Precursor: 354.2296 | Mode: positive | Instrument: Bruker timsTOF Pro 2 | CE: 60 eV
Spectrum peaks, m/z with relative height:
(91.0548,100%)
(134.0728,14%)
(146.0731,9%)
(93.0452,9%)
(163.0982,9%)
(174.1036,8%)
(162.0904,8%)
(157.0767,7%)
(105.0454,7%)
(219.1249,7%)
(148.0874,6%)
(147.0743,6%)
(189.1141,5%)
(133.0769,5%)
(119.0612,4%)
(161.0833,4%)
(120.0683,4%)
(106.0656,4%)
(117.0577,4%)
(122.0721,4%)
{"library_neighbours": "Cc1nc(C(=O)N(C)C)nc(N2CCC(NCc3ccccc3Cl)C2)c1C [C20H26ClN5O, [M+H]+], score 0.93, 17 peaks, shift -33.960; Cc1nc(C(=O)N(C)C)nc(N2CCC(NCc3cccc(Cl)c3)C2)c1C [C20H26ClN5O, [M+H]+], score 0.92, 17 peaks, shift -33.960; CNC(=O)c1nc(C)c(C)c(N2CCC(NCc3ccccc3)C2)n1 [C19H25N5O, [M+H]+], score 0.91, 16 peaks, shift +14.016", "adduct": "[M+H]+", "formula": "C20H27N5O", "diagnostic_ions": "91.0548 = benzyl/tropylium", "smiles": "Cc1nc(C(=O)N(C)C)nc(N2CCC(NCc3ccccc3)C2)c1C"}
